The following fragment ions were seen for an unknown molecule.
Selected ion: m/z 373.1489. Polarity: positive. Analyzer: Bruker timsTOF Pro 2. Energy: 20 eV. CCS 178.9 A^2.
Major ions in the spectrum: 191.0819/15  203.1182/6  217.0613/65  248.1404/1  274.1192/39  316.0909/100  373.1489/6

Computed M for [M+H]+: 373.1489 - 1.0073 = 372.1416
Accurate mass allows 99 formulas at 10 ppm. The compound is C16H19F3N4O3 (+1.9 ppm, 8 rings plus double bonds).
Main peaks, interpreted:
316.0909 C13H13F3N3O3+, loss of C3H7N
274.1192 C14H16N3O3+, loss of C2H4F3N
217.0613 C11H9N2O3+, loss of C5H11F3N2
203.1182 C12H15N2O+, loss of C4H5F3N2O2
191.0819 C10H11N2O2+, loss of C6H9F3N2O
In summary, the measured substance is c1(C(=O)NC2CC2)ccc(C)c(NCC(=O)NC(=O)NCC(F)(F)F)c1, of composition C16H19F3N4O3.
